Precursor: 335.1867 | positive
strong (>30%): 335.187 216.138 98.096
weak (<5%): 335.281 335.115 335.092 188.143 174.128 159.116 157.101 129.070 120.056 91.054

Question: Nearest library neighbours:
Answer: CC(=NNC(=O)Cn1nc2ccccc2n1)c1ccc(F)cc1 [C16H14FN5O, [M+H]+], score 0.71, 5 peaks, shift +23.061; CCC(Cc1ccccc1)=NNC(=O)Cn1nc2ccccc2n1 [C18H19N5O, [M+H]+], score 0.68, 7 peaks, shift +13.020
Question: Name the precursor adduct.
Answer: [M+H]+
Question: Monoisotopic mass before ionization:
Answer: 334.1794
Question: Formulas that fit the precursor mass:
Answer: C20H22N4O (+0.2 ppm), C14H27ClF4N2 (-1.4 ppm), C9H25ClF2N8O (-4.1 ppm), C18H27N2O2P (-4.8 ppm), C17H28F2O2S (+4.8 ppm); 17 CHNOPSFCl formulas within 5 ppm
Question: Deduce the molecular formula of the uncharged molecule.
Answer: C20H22N4O
Question: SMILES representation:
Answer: O=C(Cn1nnc2ccccc21)N1CCCCCC1c1ccccc1
Question: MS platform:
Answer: Orbitrap ID-X
Question: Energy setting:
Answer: 20% (normalized)
